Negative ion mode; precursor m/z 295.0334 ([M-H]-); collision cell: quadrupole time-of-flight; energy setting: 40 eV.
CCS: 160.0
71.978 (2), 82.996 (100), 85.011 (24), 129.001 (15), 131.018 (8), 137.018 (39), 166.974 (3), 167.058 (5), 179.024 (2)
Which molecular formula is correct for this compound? C11H12N4O2S2. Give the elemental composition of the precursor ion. C11H11N4O2S2-. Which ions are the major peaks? 129.001 C5H5O2S-, 85.011 C4H5S-, 82.996 C4H3S-. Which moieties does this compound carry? lactone, thioether, thiophene. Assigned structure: CC1CC(Sc2nnnn2Cc2cccs2)C(=O)O1. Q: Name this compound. 5-methyl-3-({1-[(thiophen-2-yl)methyl]-1H-1,2,3,4-tetrazol-5-yl}sulfanyl)oxolan-2-one.
